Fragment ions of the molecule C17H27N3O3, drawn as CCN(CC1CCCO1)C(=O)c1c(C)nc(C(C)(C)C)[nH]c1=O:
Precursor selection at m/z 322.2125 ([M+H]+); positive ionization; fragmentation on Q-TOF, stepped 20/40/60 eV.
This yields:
strong (>30%): 322.214 [C17H28N3O3+] 193.098 [C10H13N2O2+]
medium (5-30%): 130.123 [C7H16NO+] 125.108 [C7H13N2+] 110.024 84.081 [C5H10N+]
Collision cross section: 180.1
